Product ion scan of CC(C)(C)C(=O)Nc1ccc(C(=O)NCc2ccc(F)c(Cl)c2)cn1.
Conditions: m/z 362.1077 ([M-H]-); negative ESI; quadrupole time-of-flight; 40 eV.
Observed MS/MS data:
93.046 18
94.031 2
120.034 5
125.072 8
177.103 100
269.062 3
278.052 3
362.108 38
Collision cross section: 199.4
